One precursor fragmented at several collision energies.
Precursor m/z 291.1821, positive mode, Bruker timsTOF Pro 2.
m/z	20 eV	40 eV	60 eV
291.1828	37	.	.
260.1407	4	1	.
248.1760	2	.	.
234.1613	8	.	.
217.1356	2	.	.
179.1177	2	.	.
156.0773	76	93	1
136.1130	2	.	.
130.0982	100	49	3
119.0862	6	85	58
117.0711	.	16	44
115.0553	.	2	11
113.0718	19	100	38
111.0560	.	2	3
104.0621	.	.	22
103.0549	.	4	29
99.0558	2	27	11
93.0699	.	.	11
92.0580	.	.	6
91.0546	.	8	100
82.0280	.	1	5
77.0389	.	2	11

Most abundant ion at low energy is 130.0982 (C5H12N3O+); at high energy it is 91.0546 (C7H7+).
Adduct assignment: [M+H]+. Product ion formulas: 156.0773 C6H10N3O2+; 130.0982 C5H12N3O+; 119.0862 C9H11+; 117.0711 C9H9+; 115.0553 C9H7+; 113.0718 C5H9N2O+; 104.0621 C8H8+; 103.0549 C8H7+. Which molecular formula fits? C15H22N4O2. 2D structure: CNC(=O)NC1CN(C(=O)NCCc2cccc(C)c2)C1.
